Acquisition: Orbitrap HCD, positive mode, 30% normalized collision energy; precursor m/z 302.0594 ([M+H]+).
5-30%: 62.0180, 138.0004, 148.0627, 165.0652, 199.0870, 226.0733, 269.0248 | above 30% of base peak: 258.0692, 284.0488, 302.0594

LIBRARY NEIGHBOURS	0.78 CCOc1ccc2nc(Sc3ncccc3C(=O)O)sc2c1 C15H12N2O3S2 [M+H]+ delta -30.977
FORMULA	C14H11N3O3S
FRAGMENTS	284.0488 C14H10N3O2S+, 258.0692 C13H12N3OS+, 148.0627 C8H8N2O+
NAME	2-[(6-methoxy-1H-1,3-benzodiazol-2-yl)sulfanyl]pyridine-3-carboxylic acid
SMILES	COc1ccc2nc(Sc3ncccc3C(=O)O)[nH]c2c1
